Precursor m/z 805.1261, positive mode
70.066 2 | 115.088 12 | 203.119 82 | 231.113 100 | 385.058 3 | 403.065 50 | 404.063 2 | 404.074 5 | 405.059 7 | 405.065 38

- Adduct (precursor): [2M+H]+
- Which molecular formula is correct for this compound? C19H19BrN2O3
- What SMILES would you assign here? c1(OC(C(=O)NC2CCCNC2=O)c2ccccc2)ccc(Br)cc1
- Which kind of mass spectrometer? Bruker timsTOF Pro 2
- Collision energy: 20/40/60 eV combined
- CCS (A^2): 271.7
